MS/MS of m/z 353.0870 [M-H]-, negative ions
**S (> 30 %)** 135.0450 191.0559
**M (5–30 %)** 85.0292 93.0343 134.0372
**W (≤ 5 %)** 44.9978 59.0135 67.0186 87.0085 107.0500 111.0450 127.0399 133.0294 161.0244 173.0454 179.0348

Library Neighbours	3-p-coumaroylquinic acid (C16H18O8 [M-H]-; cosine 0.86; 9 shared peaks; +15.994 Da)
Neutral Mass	354.0951
Formula	C16H18O9
Fragments	191.0559 C7H11O6-; 135.0450 C8H7O2-; 134.0372 C8H6O2-; 93.0343 C6H5O-; 85.0292 C4H5O2-
Np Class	Shikimates and Phenylpropanoids / Phenylpropanoids (C6-C3) / Cinnamic acids and derivatives
Smiles	O=C(C=Cc1ccc(O)c(O)c1)OC1CC(O)(C(=O)O)CC(O)C1O
Reported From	Malus pumila, Malus domestica, Hypericum perforatum, Prunus domestica, among others
Instrument	Orbitrap ID-X
Collision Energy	NCE 60%
